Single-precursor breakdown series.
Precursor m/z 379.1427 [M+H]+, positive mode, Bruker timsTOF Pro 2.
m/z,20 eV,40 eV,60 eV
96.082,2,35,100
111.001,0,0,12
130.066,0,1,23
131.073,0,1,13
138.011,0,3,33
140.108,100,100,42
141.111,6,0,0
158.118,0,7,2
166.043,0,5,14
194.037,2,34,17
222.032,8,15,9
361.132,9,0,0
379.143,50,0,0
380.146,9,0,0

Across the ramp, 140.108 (C8H14NO+) is the base peak at the low end and 96.082 (C6H10N+) at the high end.
- Write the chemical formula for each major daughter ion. 222.032 C11H9ClNO2+; 194.037 C10H9ClNO+; 166.043 C9H9ClN+; 140.108 C8H14NO+; 138.011 C7H5ClN+; 131.073 C9H9N+; 130.066 C9H8N+; 111.001 C6H4Cl+
- What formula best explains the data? C19H23ClN2O4
- Structure, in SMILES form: O=C(O)CCC1CCCN(C(=O)C2CCN(c3ccc(Cl)cc3)C2=O)C1
- Proper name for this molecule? 3-{1-[1-(4-chlorophenyl)-2-oxopyrrolidine-3-carbonyl]piperidin-3-yl}propanoic acid
